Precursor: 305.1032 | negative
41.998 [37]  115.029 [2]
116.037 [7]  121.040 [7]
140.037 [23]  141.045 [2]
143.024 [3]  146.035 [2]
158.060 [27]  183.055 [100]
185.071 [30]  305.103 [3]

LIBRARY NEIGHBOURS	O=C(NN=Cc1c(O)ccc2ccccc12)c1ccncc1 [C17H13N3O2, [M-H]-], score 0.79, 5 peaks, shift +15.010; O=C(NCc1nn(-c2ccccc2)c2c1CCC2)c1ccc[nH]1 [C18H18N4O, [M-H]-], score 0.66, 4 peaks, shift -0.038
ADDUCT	[M-H]-
NEUTRAL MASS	306.1117
FORMULA	C17H14N4O2
FRAGMENTS	185.071 C11H9N2O-; 183.055 C11H7N2O-; 158.060 C10H8NO-; 140.037 C9H4N2-; 121.040 C6H5N2O-; 41.998 CNO-
RDBE	13
SMILES	CC(=O)c1ccc2[nH]cc(C=NNC(=O)c3ccncc3)c2c1
INSTRUMENT	Orbitrap ID-X
COLLISION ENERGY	45% (normalized)
